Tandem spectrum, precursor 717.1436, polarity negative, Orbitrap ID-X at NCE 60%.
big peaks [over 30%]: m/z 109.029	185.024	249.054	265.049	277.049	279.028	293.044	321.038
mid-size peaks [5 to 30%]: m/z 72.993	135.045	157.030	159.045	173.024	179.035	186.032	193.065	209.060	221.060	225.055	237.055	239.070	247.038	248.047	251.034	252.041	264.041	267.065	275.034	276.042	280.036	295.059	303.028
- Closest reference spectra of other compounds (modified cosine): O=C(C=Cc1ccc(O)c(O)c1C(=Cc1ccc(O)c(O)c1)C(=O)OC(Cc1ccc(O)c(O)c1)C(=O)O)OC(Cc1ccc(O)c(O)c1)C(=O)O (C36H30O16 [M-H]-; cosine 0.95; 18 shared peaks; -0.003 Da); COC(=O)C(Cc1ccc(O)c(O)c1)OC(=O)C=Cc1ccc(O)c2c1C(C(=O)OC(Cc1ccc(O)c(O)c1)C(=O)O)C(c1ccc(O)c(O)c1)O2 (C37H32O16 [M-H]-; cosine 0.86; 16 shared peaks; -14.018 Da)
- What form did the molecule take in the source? [M-H]-
- Molecular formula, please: C36H30O16
- The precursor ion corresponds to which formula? C36H29O16-
- Structural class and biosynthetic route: Shikimates and Phenylpropanoids > Lignans
- SMILES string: O=C(C=Cc1ccc(O)c2c1C(C(=O)OC(Cc1ccc(O)c(O)c1)C(=O)O)C(c1ccc(O)c(O)c1)O2)OC(Cc1ccc(O)c(O)c1)C(=O)O
- Compound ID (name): Salvianolic acid B
- Most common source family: Lamiaceae
